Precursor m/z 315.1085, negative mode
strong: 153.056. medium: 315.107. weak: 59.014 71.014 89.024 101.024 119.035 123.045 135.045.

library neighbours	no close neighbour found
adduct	[M-H]-
candidate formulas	C14H20O8 (-0.1 ppm), C12H20ClF3N2O2 (-2.4 ppm), C13H24ClF2O2P (-4.0 ppm), C11H12N10O2 (+4.1 ppm); 27 CHNOPSFCl formulas within 5 ppm
formula	C14H20O8
rdbe	5
smiles	OCCc1ccc(OC2OC(CO)C(O)C(O)C2O)c(O)c1
name	2-Hydroxy-4-(2-hydroxyethyl)phenyl-beta-D-glucopyranoside
reported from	Olea europaea
instrument	Orbitrap ID-X
collision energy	NCE 20
